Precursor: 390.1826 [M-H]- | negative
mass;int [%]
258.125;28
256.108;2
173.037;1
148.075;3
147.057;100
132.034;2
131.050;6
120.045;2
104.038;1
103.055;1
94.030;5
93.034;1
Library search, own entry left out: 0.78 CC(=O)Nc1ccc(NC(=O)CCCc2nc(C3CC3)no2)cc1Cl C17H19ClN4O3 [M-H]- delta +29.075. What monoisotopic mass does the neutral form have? 391.1896. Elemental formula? C23H25N3O3. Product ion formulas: 258.125 C14H16N3O2-, 147.057 C8H7N2O-, 131.050 C9H7O-. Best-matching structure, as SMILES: Cc1nc2ccc(NC(=O)C3CCN(C(=O)CCc4ccccc4)CC3)cc2o1. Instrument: Bruker timsTOF Pro 2. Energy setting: 60 eV. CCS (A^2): 219.8.
